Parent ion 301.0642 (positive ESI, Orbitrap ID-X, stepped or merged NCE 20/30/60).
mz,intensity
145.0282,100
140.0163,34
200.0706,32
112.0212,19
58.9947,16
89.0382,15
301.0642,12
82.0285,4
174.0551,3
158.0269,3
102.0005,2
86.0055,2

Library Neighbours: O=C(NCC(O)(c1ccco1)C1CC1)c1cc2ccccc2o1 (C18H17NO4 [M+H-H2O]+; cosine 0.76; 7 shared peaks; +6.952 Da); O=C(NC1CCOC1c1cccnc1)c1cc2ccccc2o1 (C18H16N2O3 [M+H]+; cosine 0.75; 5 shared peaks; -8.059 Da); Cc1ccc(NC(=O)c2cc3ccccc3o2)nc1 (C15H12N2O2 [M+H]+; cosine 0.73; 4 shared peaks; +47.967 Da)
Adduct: [M+H]+
Neutral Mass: 300.0569
Formula: C15H12N2O3S
Fragments: 200.0706 C12H10NO2+, 145.0282 C9H5O2+, 140.0163 C6H6NOS+
Smiles: O=C(c1cc2ccccc2o1)N1CC(Oc2nccs2)C1
